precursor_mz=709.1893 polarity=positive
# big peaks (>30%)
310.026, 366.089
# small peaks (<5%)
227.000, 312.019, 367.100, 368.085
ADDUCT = [2M+Na]+
FORMULA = C17H17N3O3S
INSTRUMENT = Bruker timsTOF Pro 2
COLLISION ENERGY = 60 eV
CCS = 248.7
